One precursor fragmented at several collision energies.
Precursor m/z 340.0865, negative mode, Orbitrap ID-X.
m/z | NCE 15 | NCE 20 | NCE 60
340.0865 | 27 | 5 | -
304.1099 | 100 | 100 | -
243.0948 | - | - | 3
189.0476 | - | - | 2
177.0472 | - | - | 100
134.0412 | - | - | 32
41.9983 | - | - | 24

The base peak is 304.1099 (C15H15FN3O3-) when the collision energy is low and 177.0472 (C9H6FN2O-) when it is high.
{"adduct": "[M+Cl]-", "formula": "C15H16FN3O3", "smiles": "NC(=O)C1(O)CCN(C(=O)c2cc3c(F)cccc3[nH]2)CC1"}
